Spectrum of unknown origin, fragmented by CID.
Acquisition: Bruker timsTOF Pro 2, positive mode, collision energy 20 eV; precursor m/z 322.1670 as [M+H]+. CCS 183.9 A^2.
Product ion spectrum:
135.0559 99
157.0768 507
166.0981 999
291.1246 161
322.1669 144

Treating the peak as [M+H]+ leaves a neutral of 322.1670 - 1.0073 = 321.1597 Da.
Filtering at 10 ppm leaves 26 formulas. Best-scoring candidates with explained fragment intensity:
C15H20FN5O2 -1.2 ppm, 100%
C7H22ClF2N9O -2.1 ppm, 94%
C18H19N5O +2.4 ppm, 100%
Coverage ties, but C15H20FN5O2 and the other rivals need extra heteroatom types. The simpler C18H19N5O is right (+2.4 ppm; RDBE 12).
Explaining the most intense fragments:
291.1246 C17H15N4O+, loss of methylamine (CH5N)
166.0981 C8H12N3O+, loss of C10H8N2
157.0768 C10H9N2+, loss of C8H11N3O
135.0559 C7H7N2O+, loss of C11H13N3
For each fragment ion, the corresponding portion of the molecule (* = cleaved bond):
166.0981 *N(C)C(=O)c1cc(C2CC2)[nH]n1
157.0768 *Cc1cc(-c2ccccc2)[nH]n1
135.0559 *C(=O)c1cc(C2CC2)[nH]n1
The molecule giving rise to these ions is c1c(CN(C)C(=O)c2cc(C3CC3)[nH]n2)n[nH]c1-c1ccccc1 (C18H19N5O).
